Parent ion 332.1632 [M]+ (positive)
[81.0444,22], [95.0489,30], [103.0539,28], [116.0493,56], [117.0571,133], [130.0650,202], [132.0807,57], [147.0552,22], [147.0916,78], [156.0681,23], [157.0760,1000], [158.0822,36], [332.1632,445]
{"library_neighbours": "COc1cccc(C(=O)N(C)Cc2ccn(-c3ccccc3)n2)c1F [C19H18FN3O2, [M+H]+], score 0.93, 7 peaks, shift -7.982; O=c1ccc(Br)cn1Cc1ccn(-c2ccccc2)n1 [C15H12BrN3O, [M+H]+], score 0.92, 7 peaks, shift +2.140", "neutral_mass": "332.1637", "formula": "C20H20N4O", "precursor_ion": "C20H20N4O+", "smiles": "c1c(NCc2ccn(-c3ccccc3)n2)ccc2c1CCCC(=O)N2", "instrument": "Orbitrap ID-X", "collision_energy": "stepped or merged NCE 20/45/60"}
